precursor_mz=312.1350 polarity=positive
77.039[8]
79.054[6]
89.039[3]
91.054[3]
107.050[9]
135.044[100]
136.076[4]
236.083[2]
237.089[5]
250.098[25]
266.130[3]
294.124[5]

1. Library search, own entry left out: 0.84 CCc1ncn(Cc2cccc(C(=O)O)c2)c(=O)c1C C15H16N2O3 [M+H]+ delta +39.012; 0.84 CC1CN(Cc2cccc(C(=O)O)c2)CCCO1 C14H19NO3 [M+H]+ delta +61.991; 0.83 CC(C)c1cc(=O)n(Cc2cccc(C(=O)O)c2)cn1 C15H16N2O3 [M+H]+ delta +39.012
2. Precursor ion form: [M+H]+
3. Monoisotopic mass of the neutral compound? 311.1270
4. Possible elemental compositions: C14H18FN3O4 (-1.3 ppm), C17H17N3O3 (+2.4 ppm), C14H21ClF3NO (+4.3 ppm), C15H14FN7 (-5.6 ppm), C10H22N3O6P (+10.0 ppm); 36 CHNOPSFCl formulas within 10 ppm
5. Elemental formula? C17H17N3O3
6. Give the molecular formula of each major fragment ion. 250.098 C15H12N3O+, 135.044 C8H7O2+, 107.050 C7H7O+, 79.054 C6H7+, 77.039 C6H5+
7. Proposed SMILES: c1(Cn2nc(CC)c(CC)c(C#N)c2=O)cccc(C(=O)O)c1
8. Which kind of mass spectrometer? Bruker timsTOF Pro 2
9. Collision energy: 40 eV
10. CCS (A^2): 174.8
